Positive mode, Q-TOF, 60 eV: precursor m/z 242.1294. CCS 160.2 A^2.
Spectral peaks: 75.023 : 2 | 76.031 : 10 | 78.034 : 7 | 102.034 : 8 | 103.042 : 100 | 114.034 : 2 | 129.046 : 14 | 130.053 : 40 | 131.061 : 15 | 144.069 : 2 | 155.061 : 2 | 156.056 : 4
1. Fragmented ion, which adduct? [M+H]+
2. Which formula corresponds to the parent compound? C14H15N3O
3. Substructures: amide, pyridine
4. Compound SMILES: CC1(C)CC1NC(=O)c1ccnc2ccncc12
